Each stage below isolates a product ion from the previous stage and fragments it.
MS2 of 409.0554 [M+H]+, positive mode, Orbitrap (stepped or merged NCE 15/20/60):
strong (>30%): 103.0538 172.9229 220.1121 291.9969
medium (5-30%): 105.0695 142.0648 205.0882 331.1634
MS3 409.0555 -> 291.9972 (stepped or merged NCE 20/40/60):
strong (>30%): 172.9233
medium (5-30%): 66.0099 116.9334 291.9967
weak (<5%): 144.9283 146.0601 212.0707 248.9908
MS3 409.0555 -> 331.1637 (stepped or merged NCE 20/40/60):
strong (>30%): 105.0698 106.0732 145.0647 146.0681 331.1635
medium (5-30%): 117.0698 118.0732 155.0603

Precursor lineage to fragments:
C21H18BrN2O2+ -(C8H7N)-> C13H11BrNO2+
Elemental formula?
C21H17BrN2O2
Inferred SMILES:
O=C(NCC(c1ccccc1)c1c[nH]c2ccccc12)c1ccc(Br)o1
What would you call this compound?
5-bromo-N-[2-(1H-indol-3-yl)-2-phenylethyl]furan-2-carboxamide
